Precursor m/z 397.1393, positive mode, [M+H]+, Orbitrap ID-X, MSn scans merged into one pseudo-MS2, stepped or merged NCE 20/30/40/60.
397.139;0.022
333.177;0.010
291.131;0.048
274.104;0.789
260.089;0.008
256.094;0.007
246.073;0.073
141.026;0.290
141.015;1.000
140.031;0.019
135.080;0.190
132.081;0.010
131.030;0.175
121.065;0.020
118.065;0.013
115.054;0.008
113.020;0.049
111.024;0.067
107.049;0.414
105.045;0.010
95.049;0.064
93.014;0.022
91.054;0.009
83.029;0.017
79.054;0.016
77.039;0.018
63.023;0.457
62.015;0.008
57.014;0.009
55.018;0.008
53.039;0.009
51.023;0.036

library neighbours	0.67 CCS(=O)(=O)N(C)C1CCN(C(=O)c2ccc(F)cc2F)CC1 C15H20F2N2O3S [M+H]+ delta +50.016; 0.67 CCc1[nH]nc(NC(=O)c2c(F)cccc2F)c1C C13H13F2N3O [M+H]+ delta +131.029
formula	C19H22F2N2O3S
class	Benzenoids > Benzene and substituted derivatives > Anilides
smiles	N(CC(C)c1ccc(NC(=O)c2cc(F)cc(F)c2)cc1)S(=O)(=O)C(C)C
